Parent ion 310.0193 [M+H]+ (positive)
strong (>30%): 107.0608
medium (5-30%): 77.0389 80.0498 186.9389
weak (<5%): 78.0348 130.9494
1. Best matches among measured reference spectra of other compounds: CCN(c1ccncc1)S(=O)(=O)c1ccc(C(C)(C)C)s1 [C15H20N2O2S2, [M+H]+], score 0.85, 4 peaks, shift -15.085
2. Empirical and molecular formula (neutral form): C12H12BrN3O2
3. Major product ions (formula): 186.9389 C6H4BrO2+; 107.0608 C6H7N2+; 80.0498 C5H6N+
4. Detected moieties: amide; furan; aryl bromide
5. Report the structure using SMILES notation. Cc1cc(Br)oc1C(=O)NCCc1ccnnc1
6. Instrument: Bruker timsTOF Pro 2
7. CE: 60 eV
8. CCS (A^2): 164.9
